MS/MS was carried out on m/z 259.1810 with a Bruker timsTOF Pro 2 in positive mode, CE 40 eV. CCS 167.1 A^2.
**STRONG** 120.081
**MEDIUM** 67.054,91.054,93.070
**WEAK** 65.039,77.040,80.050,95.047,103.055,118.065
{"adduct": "[M+H]+", "neutral_mass": "258.1732", "precursor_ion": "C16H23N2O+", "fragments": "120.081 C8H10N+, 103.055 C8H7+, 93.070 C7H9+, 91.054 C7H7+, 67.054 C5H7+", "diagnostic_ions": "91.054 = benzyl/tropylium", "formula": "C16H22N2O", "rdbe": "7", "groups": "amide, tertiary amine, benzene ring", "smiles": "Cc1ccc(CN(C)C)cc1NC(=O)C1CC=CC1"}
